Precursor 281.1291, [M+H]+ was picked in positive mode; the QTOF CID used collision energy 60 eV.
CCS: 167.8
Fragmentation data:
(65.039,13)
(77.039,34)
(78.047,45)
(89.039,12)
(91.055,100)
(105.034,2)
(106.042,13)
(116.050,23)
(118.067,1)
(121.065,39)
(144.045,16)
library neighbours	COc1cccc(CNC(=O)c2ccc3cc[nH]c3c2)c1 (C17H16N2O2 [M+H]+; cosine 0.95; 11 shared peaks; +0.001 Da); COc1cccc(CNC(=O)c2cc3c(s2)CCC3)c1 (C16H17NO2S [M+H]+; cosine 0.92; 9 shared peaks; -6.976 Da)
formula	C17H16N2O2
diagnostic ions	91.055 = benzyl/tropylium, 77.039 = phenyl
smiles	COc1cccc(CNC(=O)c2c[nH]c3ccccc23)c1
